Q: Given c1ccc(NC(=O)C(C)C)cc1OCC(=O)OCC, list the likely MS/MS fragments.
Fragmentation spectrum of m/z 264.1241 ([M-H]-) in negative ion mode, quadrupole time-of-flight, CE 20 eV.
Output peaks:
264.125 1.00 C14H18NO4-
134.025 0.94 C7H4NO2-
177.079 0.48 C10H11NO2-
178.087 0.17 C10H12NO2-
206.120 0.07 C12H16NO2-
218.080 0.04
